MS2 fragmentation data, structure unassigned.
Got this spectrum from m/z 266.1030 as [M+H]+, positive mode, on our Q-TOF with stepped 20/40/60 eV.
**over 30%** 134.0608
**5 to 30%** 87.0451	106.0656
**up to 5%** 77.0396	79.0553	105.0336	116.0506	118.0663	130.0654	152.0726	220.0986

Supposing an [M+H]+ ion, M works out to 266.1030 - 1.0073 = 265.0957 Da.
Candidates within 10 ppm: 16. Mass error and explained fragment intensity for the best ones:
C13H15NO5 +2.6 ppm, 100%
C7H16N5O4P +6.5 ppm, 98%
C11H12FN5O2 -6.7 ppm, 100%
C12H16N3O2P -8.6 ppm, 100%
Parsimony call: C13H15NO5 (+2.6 ppm, RDBE 7) beats C11H12FN5O2, which covers the fragments equally but needs more heteroatom kinds.
Fragment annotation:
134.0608 C8H8NO+, loss of C5H8O4
116.0506 C8H6N+, loss of C5H10O5
106.0656 C7H8N+, loss of C6H8O5
87.0451 C4H7O2+, loss of C9H9NO3
77.0396 C6H5+, loss of C7H11NO5; phenyl
Observed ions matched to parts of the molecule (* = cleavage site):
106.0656 *Cc1ccccc1N*
87.0451 *C1COCCO1
77.0396 *c1ccccc1*
Note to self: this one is O=C(O)Cc1ccccc1NC(=O)C1COCCO1, C13H15NO5.
